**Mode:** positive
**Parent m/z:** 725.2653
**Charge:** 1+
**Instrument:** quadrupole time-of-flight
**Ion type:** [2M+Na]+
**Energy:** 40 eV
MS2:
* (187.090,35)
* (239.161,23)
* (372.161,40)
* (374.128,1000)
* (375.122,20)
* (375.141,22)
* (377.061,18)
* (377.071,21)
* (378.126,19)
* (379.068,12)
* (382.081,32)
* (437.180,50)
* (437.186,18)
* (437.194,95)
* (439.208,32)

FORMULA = C20H18FN3O2
